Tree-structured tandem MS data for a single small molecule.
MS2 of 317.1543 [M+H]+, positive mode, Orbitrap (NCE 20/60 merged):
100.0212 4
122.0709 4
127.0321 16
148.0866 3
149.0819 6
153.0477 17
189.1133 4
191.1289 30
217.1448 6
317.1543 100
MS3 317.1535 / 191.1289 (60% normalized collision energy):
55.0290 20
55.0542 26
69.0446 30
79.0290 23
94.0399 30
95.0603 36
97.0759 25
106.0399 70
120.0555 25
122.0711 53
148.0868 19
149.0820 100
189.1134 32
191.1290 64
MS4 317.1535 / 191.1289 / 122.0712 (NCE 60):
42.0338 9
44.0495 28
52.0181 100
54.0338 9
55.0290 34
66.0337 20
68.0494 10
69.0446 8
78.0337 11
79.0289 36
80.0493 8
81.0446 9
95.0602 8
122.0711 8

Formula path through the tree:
C15H21N6S+, minus C5H6N2S gives C10H15N4+, minus C4H7N gives C6H8N3+
Q: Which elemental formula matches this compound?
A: C15H20N6S
Q: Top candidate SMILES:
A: c1cc(N2CCN(c3nccs3)CC2)nc(N2CCCC2)n1
